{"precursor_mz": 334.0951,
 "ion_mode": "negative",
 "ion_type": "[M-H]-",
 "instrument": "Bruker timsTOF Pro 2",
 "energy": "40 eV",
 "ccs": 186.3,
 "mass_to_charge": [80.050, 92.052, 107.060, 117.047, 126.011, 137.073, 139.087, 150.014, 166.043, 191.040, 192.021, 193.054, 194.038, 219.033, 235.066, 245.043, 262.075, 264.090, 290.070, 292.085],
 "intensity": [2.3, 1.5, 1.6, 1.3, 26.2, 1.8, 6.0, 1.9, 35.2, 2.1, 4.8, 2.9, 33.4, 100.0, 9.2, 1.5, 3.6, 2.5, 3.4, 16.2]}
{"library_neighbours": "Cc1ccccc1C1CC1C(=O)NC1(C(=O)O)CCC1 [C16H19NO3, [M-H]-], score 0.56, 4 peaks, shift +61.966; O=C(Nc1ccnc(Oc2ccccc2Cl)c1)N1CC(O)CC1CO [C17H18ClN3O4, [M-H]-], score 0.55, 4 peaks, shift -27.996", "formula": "C16H18ClN3O3", "smiles": "CC(=O)N1CC(NC(=O)C2CCN(c3cccc(Cl)c3)C2=O)C1"}
